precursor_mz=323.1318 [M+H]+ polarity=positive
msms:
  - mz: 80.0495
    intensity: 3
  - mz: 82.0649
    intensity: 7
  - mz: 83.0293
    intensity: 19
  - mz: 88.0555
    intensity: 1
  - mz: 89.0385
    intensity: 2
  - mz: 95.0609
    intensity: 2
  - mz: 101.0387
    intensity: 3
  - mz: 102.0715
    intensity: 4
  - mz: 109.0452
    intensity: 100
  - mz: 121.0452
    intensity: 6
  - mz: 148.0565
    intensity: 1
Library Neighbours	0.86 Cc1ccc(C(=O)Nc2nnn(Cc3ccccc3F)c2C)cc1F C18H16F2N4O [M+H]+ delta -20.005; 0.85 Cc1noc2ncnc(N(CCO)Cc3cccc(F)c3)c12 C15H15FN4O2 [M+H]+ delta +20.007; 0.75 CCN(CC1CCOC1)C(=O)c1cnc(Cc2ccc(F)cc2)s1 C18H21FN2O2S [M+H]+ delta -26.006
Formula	C15H16F2N4O2
Smiles	O=C(c1cn(Cc2cccc(F)c2)nn1)N1CC(F)CC1CO
Instrument	Bruker timsTOF Pro 2
Collision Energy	60 eV
Ccs	175.7
